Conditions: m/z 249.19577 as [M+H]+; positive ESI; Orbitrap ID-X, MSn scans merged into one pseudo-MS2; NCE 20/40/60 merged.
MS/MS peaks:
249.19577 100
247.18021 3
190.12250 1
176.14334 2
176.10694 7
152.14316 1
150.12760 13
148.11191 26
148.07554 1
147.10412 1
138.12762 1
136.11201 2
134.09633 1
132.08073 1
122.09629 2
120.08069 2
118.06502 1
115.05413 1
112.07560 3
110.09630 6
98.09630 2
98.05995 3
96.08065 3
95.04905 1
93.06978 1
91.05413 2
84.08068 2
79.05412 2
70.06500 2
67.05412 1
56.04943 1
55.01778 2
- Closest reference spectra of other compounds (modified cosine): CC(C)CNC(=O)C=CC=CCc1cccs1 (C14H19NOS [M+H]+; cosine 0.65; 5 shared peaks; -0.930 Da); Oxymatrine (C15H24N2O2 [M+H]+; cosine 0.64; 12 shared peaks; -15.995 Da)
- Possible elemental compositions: C15H24N2O (-1.5 ppm), C8H21FN8 (+4.7 ppm)
- Composition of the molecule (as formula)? C15H24N2O
- Note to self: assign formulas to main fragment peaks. 176.10694 C11H14NO+, 150.12760 C10H16N+, 148.11191 C10H14N+, 110.09630 C7H12N+
- Signature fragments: 84.08068 = tetrahydropyridinium (piperidine type)
- Which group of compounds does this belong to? Alkaloids and derivatives > Lupin alkaloids > Matrine alkaloids
- Biosynthetic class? Alkaloids / Lysine alkaloids
- Which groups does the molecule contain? lactam, tertiary amine, piperidine
- Best-matching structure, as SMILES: O=C1CCCC2C3CCCN4CCCC(CN12)C34
